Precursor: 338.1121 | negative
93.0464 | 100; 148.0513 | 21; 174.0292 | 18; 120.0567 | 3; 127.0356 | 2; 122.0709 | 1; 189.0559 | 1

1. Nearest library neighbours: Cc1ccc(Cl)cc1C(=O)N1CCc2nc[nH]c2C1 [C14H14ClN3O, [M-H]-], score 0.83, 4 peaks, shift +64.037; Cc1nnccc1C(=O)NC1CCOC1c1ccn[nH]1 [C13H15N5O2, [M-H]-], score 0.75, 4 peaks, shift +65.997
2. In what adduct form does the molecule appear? [M-H]-
3. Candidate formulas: C16H16F3N3O2 (-0.3 ppm), C11H14FN9O3 (-2.9 ppm), C12H18N7O3P (-4.4 ppm), C9H21F4N5S2 (+5.7 ppm); 62 CHNOPSFCl formulas within 10 ppm
4. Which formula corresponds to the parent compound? C16H16F3N3O2
5. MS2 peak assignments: 148.0513 C7H6N3O-
6. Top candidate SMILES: COC(C(=O)N1CCc2nc[nH]c2C1)c1ccccc1C(F)(F)F
7. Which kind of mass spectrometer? Bruker timsTOF Pro 2
8. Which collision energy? 40 eV
9. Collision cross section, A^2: 170.8
